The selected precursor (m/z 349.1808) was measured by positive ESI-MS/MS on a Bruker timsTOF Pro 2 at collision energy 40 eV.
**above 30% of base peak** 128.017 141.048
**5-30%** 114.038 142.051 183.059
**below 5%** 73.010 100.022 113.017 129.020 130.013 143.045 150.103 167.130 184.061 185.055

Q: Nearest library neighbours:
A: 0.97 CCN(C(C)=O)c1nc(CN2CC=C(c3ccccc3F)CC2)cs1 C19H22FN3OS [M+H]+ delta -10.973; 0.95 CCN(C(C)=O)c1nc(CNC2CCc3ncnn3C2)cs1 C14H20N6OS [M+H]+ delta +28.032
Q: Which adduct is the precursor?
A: [M+H]+
Q: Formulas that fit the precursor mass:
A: C16H24N6OS (+0.8 ppm), C17H25N4O2P (+5.8 ppm), C17H29ClO5 (+9.1 ppm), C11H22ClFN10 (+9.7 ppm); 49 CHNOPSFCl formulas within 10 ppm
Q: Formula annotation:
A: C16H24N6OS
Q: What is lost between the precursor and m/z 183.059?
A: C8H14N4
Q: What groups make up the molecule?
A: amide; secondary amine; thiazole
Q: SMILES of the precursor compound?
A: c1(CNC2CCc3nc(CC)nn3C2)csc(N(CC)C(C)=O)n1
